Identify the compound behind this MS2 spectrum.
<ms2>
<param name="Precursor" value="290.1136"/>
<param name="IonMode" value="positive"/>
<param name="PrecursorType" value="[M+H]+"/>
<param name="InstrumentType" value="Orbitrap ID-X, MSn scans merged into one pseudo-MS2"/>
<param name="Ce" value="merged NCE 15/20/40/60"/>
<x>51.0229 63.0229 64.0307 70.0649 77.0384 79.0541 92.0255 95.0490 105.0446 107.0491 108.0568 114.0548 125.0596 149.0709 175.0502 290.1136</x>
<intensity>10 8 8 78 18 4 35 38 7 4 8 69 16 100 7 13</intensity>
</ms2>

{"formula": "C14H15N3O4", "smiles": "COc1cccc(-c2noc(N3CCCC3C(=O)O)n2)c1"}
